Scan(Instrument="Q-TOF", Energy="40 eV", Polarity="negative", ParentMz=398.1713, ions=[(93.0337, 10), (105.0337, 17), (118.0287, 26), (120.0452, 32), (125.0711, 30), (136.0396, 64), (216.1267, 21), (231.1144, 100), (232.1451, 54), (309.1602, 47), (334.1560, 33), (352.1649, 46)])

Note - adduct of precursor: [M+HCOO]-. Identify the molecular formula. C20H23N3O3. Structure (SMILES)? c1ccc(COc2ccccc2C(N)=O)cc1C(=O)N1CCCC1CN.
